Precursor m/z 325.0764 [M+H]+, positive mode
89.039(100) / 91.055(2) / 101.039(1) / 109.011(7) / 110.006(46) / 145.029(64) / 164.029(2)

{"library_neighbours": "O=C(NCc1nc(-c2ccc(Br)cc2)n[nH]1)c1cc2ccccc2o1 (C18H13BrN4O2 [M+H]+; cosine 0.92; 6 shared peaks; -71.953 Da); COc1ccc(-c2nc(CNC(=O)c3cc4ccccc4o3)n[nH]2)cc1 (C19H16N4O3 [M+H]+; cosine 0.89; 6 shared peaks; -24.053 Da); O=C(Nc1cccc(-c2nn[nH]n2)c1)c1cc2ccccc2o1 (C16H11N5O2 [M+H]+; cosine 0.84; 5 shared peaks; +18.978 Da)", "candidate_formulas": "C16H18ClO3P (+2.8 ppm), C16H12N4O2S (+3.2 ppm), C13H11ClF2N6 (-3.3 ppm), C8H13F5N4O2S (+3.7 ppm), C11H18ClF4O2P (+6.8 ppm); 92 CHNOPSFCl formulas within 10 ppm", "formula": "C16H12N4O2S", "smiles": "O=C(NCc1nc(-c2cccs2)n[nH]1)c1cc2ccccc2o1", "instrument": "Bruker timsTOF Pro 2", "collision_energy": "60 eV", "ccs": "179.0"}
